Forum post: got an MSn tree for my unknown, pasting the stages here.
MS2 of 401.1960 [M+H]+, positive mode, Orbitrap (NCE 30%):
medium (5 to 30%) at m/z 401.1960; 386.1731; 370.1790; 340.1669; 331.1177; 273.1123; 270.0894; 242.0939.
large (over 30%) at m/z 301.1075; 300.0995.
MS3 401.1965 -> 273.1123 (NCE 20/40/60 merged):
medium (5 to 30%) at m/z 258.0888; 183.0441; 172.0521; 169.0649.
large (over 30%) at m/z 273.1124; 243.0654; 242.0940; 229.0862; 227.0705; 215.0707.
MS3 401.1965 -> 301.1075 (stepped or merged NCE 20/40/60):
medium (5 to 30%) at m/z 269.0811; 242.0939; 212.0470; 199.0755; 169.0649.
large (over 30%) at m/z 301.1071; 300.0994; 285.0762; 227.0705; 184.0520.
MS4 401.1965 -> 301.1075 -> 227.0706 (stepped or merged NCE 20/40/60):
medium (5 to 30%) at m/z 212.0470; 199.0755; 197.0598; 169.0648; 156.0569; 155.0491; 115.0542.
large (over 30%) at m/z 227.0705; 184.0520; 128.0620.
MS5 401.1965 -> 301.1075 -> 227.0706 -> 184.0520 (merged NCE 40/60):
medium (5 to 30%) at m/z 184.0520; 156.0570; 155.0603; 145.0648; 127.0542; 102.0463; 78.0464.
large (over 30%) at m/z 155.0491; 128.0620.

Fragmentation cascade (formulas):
C23H29O6+ -(C7H12O2)-> C16H17O4+
C23H29O6+ -(C6H12O)-> C17H17O5+
1. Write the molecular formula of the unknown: C23H28O6
2. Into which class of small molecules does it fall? Phenylpropanoids and polyketides > Tannins > Hydrolyzable tannins
3. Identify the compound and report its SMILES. COc1cc2c(c(OC)c1OC)-c1c(cc3c(c1OC)OCO3)CC(C)C(C)C2
